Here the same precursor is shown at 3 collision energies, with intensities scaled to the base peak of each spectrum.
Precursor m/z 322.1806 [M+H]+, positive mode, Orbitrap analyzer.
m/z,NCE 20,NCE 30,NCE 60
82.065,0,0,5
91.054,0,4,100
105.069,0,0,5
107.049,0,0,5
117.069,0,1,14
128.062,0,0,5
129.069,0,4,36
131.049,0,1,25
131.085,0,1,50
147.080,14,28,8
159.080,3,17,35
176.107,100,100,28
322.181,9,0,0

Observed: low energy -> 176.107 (C11H14NO+) base peak; high energy -> 91.054 (C7H7+) base peak.
Dominant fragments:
176.107 C11H14NO+; 159.080 C11H11O+; 147.080 C10H11O+; 131.085 C10H11+; 131.049 C9H7O+; 129.069 C10H9+; 117.069 C9H9+; 91.054 C7H7+
Which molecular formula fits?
C21H23NO2
Resolved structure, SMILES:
N(CCCc1cc2ccccc2o1)C(=O)CCCc1ccccc1
